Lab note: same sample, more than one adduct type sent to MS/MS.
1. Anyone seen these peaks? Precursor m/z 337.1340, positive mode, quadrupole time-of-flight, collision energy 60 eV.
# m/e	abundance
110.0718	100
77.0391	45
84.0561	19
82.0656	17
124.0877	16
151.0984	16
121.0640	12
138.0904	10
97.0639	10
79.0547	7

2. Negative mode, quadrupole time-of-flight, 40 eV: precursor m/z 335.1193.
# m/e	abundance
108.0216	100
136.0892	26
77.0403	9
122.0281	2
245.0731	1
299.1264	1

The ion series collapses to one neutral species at 336.1267 from 337.1340 as [M+H]+, 336.1266 from 335.1193 as [M-H]-.
FORMULA: C15H20N4O3S
FRAGMENTS: from the [M-H]- precursor, 136.0892 C7H10N3-, 77.0403 C6H5-
SMILES: COc1ccccc1S(=O)(=O)N1CCC(c2n[nH]c(C)n2)CC1
